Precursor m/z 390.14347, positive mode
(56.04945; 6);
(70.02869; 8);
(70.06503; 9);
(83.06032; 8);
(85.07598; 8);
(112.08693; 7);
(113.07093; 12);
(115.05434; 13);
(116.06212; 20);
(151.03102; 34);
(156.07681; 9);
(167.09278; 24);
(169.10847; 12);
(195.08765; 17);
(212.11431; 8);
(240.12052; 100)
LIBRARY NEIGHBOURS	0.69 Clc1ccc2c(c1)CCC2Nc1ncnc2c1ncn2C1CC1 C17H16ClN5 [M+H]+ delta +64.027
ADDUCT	[M+H]+
FORMULA	C17H20ClN7O2
FRAGMENTS	240.12052 C8H14N7O2+; 167.09278 C7H11N4O+; 151.03102 C9H8Cl+; 116.06212 C9H8+; 115.05434 C9H7+
SMILES	O=C(Cn1cnnn1)N1CCN(C(=O)NC2CCc3c(Cl)cccc32)CC1
INSTRUMENT	Orbitrap ID-X
COLLISION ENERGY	merged NCE 15/20/60
